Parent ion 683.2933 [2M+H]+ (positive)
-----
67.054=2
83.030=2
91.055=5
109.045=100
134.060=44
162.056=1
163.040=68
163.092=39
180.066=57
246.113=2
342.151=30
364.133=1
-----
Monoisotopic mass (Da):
341.1427
MolecularFormula:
C20H20FNO3
Annotate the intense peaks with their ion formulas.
180.066 C9H10NO3+; 134.060 C8H8NO+; 109.045 C7H6F+
Indicative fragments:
109.045 = fluorobenzyl
Write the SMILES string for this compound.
O=C(O)Cc1cccc(C(=O)NCC2(c3ccc(F)cc3)CCC2)c1
Instrument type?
Bruker timsTOF Pro 2
Collision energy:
60 eV
CCS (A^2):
252.0
